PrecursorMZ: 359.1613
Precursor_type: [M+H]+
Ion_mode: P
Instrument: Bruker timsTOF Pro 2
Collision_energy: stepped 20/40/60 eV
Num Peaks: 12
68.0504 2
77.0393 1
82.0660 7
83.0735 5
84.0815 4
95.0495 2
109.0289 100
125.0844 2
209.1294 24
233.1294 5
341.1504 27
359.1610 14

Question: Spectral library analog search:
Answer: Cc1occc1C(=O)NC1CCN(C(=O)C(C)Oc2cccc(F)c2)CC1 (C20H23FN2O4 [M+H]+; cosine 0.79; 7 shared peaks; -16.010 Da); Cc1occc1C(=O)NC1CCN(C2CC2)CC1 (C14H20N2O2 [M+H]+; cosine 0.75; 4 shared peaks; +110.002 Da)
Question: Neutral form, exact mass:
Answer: 358.1529
Question: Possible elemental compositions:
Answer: C19H22N2O5 (+3.2 ppm), C9H21ClF2N10O (-4.5 ppm), C11H25Cl2FN8 (-6.4 ppm); 70 CHNOPSFCl formulas within 10 ppm
Question: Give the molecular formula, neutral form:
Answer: C19H22N2O5
Question: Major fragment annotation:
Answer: 341.1504 C19H21N2O4+, 209.1294 C11H17N2O2+, 109.0289 C6H5O2+
Question: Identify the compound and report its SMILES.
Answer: c1(C(=O)NC2CCN(C(=O)COc3ccccc3O)CC2)ccoc1C
